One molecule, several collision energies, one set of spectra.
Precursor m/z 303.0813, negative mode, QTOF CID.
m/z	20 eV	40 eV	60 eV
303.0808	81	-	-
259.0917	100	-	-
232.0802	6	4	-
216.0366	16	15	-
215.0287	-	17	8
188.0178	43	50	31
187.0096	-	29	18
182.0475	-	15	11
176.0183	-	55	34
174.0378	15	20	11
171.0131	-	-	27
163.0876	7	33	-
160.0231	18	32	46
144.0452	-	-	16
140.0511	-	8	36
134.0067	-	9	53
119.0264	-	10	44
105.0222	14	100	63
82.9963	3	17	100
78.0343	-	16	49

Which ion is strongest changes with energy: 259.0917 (C14H15N2OS-) at the low end, 82.9963 (C4H3S-) at the high end.
Adduct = [M-H]-
Fragments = 259.0917 C14H15N2OS-; 216.0366 C11H8N2OS-; 215.0287 C11H7N2OS-; 163.0876 C9H11N2O-; 144.0452 C9H6NO-; 119.0264 C6H3N2O-; 105.0222 C6H3NO-; 82.9963 C4H3S-
Formula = C15H16N2O3S
Name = 6-[(propan-2-yl)[(thiophen-2-yl)methyl]carbamoyl]pyridine-2-carboxylic acid
Smiles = CC(C)N(Cc1cccs1)C(=O)c1cccc(C(=O)O)n1
